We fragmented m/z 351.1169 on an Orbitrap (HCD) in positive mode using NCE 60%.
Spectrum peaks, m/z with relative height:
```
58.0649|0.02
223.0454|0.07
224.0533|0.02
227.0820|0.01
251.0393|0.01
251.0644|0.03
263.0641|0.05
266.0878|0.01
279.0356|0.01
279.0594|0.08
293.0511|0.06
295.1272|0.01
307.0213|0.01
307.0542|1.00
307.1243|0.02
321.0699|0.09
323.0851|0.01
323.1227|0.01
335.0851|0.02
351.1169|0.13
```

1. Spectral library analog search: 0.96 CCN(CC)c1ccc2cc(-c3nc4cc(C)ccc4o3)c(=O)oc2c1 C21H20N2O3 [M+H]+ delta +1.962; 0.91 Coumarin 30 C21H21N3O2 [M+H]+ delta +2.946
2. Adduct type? [M+H]+
3. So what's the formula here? C20H18N2O2S
4. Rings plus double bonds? 13
5. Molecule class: Phenylpropanoids and polyketides / Coumarins and derivatives
6. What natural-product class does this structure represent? Shikimates and Phenylpropanoids / Coumarins
7. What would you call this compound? Coumarin 6
8. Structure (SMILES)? CCN(CC)c1ccc2cc(-c3nc4ccccc4s3)c(=O)oc2c1
9. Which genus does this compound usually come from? Ferula
